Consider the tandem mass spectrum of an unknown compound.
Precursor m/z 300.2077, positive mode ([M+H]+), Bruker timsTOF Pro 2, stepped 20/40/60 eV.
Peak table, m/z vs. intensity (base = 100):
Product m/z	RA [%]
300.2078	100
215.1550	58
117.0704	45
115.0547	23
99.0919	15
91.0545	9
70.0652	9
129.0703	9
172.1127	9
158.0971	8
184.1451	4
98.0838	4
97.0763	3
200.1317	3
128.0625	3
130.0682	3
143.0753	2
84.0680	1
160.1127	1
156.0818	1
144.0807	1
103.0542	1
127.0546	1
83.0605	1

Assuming [M+H]+, what neutral mass results? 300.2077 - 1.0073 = 299.2004 Da.
11 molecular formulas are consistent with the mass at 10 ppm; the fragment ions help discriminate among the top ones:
C18H25N3O +2.2 ppm, 96%
C8H23F2N9O +3.5 ppm, 75%
C11H22FN9 +7.4 ppm, 76%
Highest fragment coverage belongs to C18H25N3O, which deviates by +2.2 ppm and has RDBE 8.
Taking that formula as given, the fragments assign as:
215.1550 C14H19N2+, loss of C4H7NO
129.0703 C10H9+, loss of C8H17N3O
117.0704 C9H9+, loss of C9H17N3O
115.0547 C9H7+, loss of C9H19N3O
99.0919 C5H11N2+, loss of C13H15NO
91.0545 C7H7+, loss of C11H19N3O; benzyl/tropylium
70.0652 C4H8N+, loss of C14H18N2O
Taken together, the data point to O=C(CN1CCN(C2Cc3ccccc3C2)CC1)NC1CC1 (C18H25N3O).
A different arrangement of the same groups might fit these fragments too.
